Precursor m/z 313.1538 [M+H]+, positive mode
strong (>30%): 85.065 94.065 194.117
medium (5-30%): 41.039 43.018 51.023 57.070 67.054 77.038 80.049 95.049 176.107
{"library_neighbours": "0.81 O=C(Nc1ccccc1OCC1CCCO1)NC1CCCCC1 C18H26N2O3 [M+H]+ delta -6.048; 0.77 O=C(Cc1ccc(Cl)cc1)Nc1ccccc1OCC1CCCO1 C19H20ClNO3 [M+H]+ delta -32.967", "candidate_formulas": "C15H24ClF3O (-0.8 ppm), C16H22F2N2S (-2.1 ppm), C18H20N2O3 (-2.8 ppm); 18 CHNOPSFCl formulas within 5 ppm", "formula": "C18H20N2O3", "fragments": "194.117 C11H16NO2+; 176.107 C11H14NO+; 94.065 C6H8N+; 85.065 C5H9O+; 67.054 C5H7+", "diagnostic_ions": "77.038 = phenyl; 57.070 = butyl cation", "groups": "urea, benzene ring", "smiles": "O=C(Nc1ccccc1)Nc1ccccc1OCC1CCCO1", "instrument": "Orbitrap ID-X, MSn scans merged into one pseudo-MS2", "collision_energy": "merged NCE 15/20/30/40/60"}
